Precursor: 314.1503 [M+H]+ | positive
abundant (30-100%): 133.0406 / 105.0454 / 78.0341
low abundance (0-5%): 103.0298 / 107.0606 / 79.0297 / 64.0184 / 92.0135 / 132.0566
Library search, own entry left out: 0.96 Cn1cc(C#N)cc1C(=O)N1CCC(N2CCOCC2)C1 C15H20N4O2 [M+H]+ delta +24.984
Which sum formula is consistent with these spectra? C17H19N3O3
Name: 4-cyano-N-[1-(2-methoxyphenoxy)propan-2-yl]-1-methyl-1H-pyrrole-2-carboxamide
Structure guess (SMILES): c1(OCC(C)NC(=O)c2cc(C#N)cn2C)ccccc1OC
Which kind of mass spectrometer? Bruker timsTOF Pro 2
Collision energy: 60 eV
CCS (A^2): 178.2
